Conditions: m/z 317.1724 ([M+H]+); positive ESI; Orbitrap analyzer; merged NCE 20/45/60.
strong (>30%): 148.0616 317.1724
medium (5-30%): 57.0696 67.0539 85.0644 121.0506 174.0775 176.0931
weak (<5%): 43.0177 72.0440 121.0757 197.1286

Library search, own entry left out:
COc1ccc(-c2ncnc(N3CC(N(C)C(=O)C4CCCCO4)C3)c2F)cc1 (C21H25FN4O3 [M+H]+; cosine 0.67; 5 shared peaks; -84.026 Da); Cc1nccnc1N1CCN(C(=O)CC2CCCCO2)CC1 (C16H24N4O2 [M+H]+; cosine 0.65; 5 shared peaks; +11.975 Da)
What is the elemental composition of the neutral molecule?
C15H20N6O2
Compound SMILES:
CN(C(=O)C1CCCCO1)C1CN(c2ccc3nncn3n2)C1
